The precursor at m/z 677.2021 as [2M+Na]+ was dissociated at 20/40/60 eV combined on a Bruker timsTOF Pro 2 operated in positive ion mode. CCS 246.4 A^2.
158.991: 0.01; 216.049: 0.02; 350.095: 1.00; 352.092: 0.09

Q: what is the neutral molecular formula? C14H18FN3O3S
